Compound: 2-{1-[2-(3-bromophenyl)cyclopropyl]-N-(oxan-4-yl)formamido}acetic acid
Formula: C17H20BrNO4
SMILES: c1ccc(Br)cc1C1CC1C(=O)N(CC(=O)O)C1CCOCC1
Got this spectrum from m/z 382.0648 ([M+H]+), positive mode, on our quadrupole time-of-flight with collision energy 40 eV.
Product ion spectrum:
88.040:57 115.055:37 116.063:103 144.057:999 160.098:83
CCS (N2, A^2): 180.8
